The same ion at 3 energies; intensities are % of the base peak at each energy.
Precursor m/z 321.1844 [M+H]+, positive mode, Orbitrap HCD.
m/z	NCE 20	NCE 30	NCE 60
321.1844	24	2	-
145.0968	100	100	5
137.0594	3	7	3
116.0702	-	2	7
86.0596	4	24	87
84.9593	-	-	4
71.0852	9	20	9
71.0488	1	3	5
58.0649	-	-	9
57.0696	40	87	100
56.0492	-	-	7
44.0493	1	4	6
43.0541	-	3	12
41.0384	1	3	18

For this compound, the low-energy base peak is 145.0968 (C6H13N2O2+) and the high-energy base peak is 57.0696 (C4H9+).
{"fragments": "145.0968 C6H13N2O2+; 86.0596 C4H8NO+; 71.0852 C5H11+; 57.0696 C4H9+; 43.0541 C3H7+; 41.0384 C3H5+", "formula": "C14H28N2O4S", "smiles": "CNC(=O)C1CN(S(=O)(=O)CC(C(C)C)C(C)C)CCO1"}
